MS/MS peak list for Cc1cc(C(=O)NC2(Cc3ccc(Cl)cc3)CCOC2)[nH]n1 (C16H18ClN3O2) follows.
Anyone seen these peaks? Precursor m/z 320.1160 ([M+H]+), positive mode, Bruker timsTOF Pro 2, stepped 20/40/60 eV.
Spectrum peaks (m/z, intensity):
Small peaks [below 5%]: 99.0008, 108.0564 [C5H6N3+], 151.0320 [C9H8Cl+], 194.0746 [C11H13ClN+], 195.0582 [C11H12ClO+]
Mid-size peaks [5-30%]: 89.0396 [C7H5+], 126.0673 [C5H8N3O+], 141.0710 [C11H9+], 142.0783 [C11H10+], 177.0473 [C11H10Cl+]
Big peaks [above 30% of base peak]: 109.0407, 125.0164 [C7H6Cl+], 320.1166 [C16H19ClN3O2+]
